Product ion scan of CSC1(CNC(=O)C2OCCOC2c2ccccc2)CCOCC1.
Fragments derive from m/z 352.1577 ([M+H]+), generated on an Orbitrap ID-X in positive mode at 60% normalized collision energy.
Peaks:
67.054 582 C5H7+
69.070 310 C5H9+
73.028 417 C3H5O2+
79.054 427 C6H7+
91.054 531 C7H7+
97.064 971 C6H9O+
103.054 999 C8H7+
121.064 304 C8H9O+
